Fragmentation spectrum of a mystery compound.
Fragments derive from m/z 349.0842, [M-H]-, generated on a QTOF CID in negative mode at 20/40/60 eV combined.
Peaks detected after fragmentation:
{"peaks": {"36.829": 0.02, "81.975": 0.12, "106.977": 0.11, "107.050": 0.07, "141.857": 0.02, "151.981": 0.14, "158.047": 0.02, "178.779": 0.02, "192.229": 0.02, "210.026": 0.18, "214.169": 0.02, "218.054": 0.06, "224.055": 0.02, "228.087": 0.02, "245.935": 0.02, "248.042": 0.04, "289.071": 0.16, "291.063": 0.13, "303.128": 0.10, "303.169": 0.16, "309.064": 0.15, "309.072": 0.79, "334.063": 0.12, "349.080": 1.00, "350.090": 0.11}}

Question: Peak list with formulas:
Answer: 334.063 C13H13F3N2O3S-; 309.072 C14H14FN2O3S-; 107.050 C7H7O-; 81.975 C3NS-
Question: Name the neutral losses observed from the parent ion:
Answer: CH3 (a methyl radical) to 334.063
Question: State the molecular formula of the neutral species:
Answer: C14H17F3N2O3S
Question: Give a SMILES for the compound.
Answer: CN(Cc1nc(C(F)(F)F)cs1)C(=O)C1CCC(C(=O)O)CC1
